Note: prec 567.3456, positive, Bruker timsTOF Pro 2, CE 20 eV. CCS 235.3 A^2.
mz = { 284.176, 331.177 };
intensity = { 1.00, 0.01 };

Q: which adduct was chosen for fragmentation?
[2M+H]+
Formula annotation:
C17H21N3O
Exercise: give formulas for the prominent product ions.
284.176 C17H22N3O+
